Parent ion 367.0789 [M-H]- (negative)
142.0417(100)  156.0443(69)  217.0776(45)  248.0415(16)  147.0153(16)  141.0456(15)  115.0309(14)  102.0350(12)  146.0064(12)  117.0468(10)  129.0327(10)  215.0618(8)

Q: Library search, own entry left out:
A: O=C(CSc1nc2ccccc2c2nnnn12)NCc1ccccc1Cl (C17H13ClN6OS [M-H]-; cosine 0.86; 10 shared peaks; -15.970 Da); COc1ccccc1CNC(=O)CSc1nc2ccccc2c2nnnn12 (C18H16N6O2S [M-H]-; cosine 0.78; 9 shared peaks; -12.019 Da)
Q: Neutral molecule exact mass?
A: 368.0856
Q: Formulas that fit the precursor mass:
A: C17H13FN6OS (+1.7 ppm), C18H15F3O5 (-2.7 ppm), C9H17F4N4O5P (-3.0 ppm), C17H10F2N6O2 (+7.7 ppm), C19H16N2O4S (+8.4 ppm); 148 CHNOPSFCl formulas within 10 ppm
Q: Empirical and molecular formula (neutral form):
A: C17H13FN6OS
Q: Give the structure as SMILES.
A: O=C(CSc1nc2ccccc2c2nnnn12)NCc1ccccc1F
Q: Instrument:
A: Bruker timsTOF Pro 2
Q: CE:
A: 60 eV
Q: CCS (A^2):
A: 181.0
